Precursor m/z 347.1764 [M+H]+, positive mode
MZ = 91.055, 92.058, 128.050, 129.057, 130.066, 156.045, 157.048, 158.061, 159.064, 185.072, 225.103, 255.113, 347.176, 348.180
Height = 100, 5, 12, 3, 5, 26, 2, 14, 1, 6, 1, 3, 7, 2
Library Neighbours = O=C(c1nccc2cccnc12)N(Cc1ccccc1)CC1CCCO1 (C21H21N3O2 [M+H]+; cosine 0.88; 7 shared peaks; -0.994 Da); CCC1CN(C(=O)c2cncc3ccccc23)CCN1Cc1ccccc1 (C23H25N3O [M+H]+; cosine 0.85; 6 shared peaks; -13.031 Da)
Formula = C22H22N2O2
Fragments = 158.061 C10H8NO+, 156.045 C10H6NO+, 91.055 C7H7+
Rdbe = 13
Smiles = c1cccc(COCC2CCN(C(=O)c3cncc4ccccc34)C2)c1
Instrument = Bruker timsTOF Pro 2
Collision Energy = 40 eV
Ccs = 180.1
